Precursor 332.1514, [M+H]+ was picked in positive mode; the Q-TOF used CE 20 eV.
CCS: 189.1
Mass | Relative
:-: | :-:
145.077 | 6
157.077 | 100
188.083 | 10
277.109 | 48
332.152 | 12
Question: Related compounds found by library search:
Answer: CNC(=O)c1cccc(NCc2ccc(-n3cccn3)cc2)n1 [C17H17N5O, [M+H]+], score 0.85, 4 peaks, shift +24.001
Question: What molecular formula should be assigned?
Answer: C19H17N5O
Question: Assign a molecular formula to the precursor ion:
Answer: C19H18N5O+
Question: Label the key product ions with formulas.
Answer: 277.109 C16H13N4O+; 188.083 C10H10N3O+; 157.077 C10H9N2+; 145.077 C9H9N2+
Question: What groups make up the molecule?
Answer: amide, benzene ring, pyridine, pyrazole, alkyne
Question: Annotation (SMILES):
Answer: C#CCNC(=O)c1ccc(NCc2ccc(-n3cccn3)cc2)nc1
Question: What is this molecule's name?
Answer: N-(prop-2-yn-1-yl)-6-({[4-(1H-pyrazol-1-yl)phenyl]methyl}amino)pyridine-3-carboxamide
